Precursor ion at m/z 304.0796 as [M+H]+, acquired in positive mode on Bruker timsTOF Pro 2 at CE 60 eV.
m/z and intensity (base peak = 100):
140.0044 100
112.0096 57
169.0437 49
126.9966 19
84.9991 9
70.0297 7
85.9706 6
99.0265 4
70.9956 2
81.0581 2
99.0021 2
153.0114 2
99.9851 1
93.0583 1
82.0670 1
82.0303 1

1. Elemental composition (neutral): C11H17N3O3S2
2. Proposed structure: CCCc1cnc(NC(=O)N2CCS(=O)(=O)CC2)s1
3. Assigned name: 1,1-dioxo-N-(5-propyl-1,3-thiazol-2-yl)-1lambda6-thiomorpholine-4-carboxamide
